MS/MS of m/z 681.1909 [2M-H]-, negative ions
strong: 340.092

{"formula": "C15H14F3N3O3", "precursor_ion": "C30H27F6N6O6-", "instrument": "Bruker timsTOF Pro 2", "collision_energy": "20 eV", "ccs": "249.9"}
